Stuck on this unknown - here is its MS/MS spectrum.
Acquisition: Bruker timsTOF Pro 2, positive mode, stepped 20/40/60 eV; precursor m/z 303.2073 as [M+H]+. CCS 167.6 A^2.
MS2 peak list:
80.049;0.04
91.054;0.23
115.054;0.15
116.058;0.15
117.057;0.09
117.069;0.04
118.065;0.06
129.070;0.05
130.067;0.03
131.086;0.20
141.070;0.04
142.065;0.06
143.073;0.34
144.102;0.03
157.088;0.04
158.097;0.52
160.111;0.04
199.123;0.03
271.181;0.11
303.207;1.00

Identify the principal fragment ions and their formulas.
271.181 C17H23N2O+; 158.097 C11H12N+; 143.073 C10H9N+; 142.065 C10H8N+; 131.086 C10H11+; 117.057 C8H7N+; 115.054 C9H7+; 91.054 C7H7+
Label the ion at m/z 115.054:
C9H7+
Which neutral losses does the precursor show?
CH4O (methanol) to 271.181
Assigned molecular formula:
C18H26N2O2
Rings/DBs:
7
Substructure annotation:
methoxy; tertiary amine; nitrile; benzene ring; pyrrolidine
Any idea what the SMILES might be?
COCC1CC(OC)CN1Cc1ccccc1C(C)(C)C#N
